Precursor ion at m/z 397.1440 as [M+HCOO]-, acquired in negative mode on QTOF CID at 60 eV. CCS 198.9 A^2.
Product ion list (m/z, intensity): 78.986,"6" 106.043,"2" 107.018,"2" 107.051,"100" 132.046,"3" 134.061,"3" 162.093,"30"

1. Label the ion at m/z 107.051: C7H7O-
2. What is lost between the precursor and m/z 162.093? C8H13NO5S
3. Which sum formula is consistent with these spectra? C17H24N2O4S
4. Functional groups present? urea, benzene ring
5. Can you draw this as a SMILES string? c12cccc(C)c1OCCC2NC(=O)NC1CCC(C)S(=O)(=O)C1
